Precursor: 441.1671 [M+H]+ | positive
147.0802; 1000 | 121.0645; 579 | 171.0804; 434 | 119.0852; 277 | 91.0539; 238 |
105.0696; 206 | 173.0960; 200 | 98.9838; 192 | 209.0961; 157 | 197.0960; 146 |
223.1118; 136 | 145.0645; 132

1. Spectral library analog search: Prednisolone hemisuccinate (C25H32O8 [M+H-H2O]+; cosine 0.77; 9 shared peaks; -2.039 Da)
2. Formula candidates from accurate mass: C21H29O8P (-0.4 ppm), C17H26ClN8O2P (-1.5 ppm), C15H26ClF5N4O3 (-3.5 ppm), C14H27ClFN8O3P (-4.1 ppm); 116 CHNOPSFCl formulas within 5 ppm
3. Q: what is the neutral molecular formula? C21H29O8P
4. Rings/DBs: 8
5. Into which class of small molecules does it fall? Pregnane steroids
6. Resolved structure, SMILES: CC12C=CC(=O)C=C1CCC1C2C(O)CC2(C)C1CCC2(O)C(=O)COP(=O)(O)O
7. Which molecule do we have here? Prednisolone phosphate
8. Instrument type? Orbitrap ID-X
9. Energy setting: NCE 60%
